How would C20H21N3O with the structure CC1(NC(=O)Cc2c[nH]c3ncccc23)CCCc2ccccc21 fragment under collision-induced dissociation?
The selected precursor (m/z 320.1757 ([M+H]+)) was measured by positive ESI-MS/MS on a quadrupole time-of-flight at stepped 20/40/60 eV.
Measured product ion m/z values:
over 30%: 131.061 176.083 320.176. 5 to 30%: 104.050 159.056.
CCS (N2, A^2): 183.6
